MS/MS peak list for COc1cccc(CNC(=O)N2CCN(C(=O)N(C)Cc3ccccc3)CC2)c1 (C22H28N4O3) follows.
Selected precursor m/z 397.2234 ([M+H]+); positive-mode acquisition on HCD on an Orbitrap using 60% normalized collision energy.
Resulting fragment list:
91.0540 100
113.0707 7
85.0758 6
87.0914 5
121.0646 3
70.0649 3
71.0601 2
177.1386 2
